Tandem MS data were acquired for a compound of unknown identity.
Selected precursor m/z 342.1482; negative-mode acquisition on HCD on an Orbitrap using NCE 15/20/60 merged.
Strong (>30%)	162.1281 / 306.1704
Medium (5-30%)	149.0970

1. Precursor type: [M+Cl]-
2. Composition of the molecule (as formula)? C17H25NO4
3. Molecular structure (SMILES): CC(Oc1cccc(C(C)(C)C)c1)C(=O)N(C)CCC(=O)O
